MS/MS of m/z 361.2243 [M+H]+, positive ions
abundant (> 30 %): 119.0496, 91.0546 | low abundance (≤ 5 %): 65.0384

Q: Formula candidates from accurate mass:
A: C19H28N4O3 (+2.5 ppm), C17H25FN8 (-4.4 ppm), C18H32O7 (+6.2 ppm), C16H29F5N2O (-8.3 ppm), C17H27F3N4O (+9.2 ppm); 29 CHNOPSFCl formulas within 10 ppm
Q: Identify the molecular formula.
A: C19H28N4O3
Q: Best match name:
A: N-ethyl-4-{3-[(morpholin-4-yl)methyl]benzoyl}piperazine-1-carboxamide
Q: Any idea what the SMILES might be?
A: CCNC(=O)N1CCN(C(=O)c2cccc(CN3CCOCC3)c2)CC1
Q: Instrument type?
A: Bruker timsTOF Pro 2
Q: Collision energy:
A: 60 eV
Q: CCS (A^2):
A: 179.1
